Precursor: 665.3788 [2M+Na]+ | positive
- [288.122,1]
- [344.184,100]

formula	C18H27NO4
precursor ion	C36H54N2NaO8+
fragments	344.184 C18H27NNaO4+
smiles	COc1ccc(CN(C(=O)C2CCOC2)C(C)(C)C)c(OC)c1
instrument	Bruker timsTOF Pro 2
collision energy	40 eV
ccs	277.5
